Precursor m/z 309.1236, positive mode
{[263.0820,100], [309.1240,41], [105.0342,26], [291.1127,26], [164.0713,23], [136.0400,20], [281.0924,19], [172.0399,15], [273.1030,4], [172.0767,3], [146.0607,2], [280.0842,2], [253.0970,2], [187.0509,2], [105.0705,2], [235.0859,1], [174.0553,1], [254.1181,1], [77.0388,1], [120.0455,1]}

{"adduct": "[M+H]+", "formula": "C18H16N2O3", "fragments": "291.1127 C18H15N2O2+; 281.0924 C16H13N2O3+; 263.0820 C16H11N2O2+; 172.0399 C10H6NO2+; 164.0713 C9H10NO2+; 136.0400 C7H6NO2+; 105.0342 C7H5O+", "smiles": "c1(-c2cc(C(=O)Nc3ccccc3OCC)no2)ccccc1", "instrument": "Bruker timsTOF Pro 2", "collision_energy": "20 eV", "ccs": "172.9"}
